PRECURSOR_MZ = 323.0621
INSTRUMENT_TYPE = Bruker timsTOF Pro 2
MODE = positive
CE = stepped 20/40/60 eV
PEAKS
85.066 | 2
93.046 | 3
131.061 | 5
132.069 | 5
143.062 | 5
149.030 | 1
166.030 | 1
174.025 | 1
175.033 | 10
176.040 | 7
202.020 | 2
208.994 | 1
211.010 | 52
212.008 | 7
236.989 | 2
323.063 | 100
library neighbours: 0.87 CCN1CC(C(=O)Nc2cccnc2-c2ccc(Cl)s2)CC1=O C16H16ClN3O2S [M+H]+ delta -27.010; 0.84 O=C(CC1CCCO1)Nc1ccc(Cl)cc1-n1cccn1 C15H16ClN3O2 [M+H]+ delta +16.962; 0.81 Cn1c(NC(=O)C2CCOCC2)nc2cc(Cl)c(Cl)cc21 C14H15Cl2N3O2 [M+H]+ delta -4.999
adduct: [M+H]+
formula: C15H15ClN2O2S
fragments: 211.010 C9H8ClN2S+, 176.040 C9H8N2S+, 132.069 C8H8N2+
smiles: c1ccnc(-c2ccc(Cl)s2)c1NC(=O)C1CCOCC1
